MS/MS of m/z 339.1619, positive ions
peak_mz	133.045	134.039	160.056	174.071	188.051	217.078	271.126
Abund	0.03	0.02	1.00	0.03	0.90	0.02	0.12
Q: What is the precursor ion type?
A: [M+H]+
Q: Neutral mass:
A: 338.1543
Q: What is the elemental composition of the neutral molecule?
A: C19H19FN4O
Q: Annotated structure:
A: Cc1cc(C(=O)N2CCCC(n3ccnc3)C2)c2ccc(F)cc2n1
Q: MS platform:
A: Bruker timsTOF Pro 2
Q: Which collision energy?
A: 40 eV
Q: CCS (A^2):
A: 183.1
